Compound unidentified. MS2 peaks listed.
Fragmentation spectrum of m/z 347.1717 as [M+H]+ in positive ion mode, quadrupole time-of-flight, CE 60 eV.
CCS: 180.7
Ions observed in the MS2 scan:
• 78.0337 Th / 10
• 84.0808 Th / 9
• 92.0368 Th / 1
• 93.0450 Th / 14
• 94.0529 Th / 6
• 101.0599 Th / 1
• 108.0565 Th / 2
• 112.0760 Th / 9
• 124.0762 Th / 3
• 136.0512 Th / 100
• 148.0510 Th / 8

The [M+H]+ assignment implies a neutral mass of 347.1717 - 1.0073 = 346.1644 Da.
53 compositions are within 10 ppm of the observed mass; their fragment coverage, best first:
C17H22N4O4 +0.9 ppm, 100%
C10H22N10O2S -1.1 ppm, 100%
C15H27N2O5P -3.9 ppm, 100%
C11H23N8O3P +3.9 ppm, 100%
C16H27ClN2O4 -4.4 ppm, 100%
Parsimony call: C17H22N4O4 (+0.9 ppm, RDBE 9) beats C10H22N10O2S, which covers the fragments equally but needs more heteroatom kinds.
Taking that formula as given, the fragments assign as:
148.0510 C7H6N3O+, loss of C10H17NO3
136.0512 C6H6N3O+, loss of C11H17NO3
112.0760 C6H10NO+, loss of C11H13N3O3
84.0808 C5H10N+, loss of C12H13N3O4; tetrahydropyridinium (piperidine type)
78.0337 C5H4N+, loss of C12H19N3O4
Fragment-to-structure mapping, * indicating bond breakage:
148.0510 *Cn1nc2ccccn2c1=O
136.0512 *n1nc2ccccn2c1=O
84.0808 *C1CCCN(*)C1
Correct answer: CCOC(=O)C1CCCN(C(=O)CCn2nc3ccccn3c2=O)C1 with formula C17H22N4O4
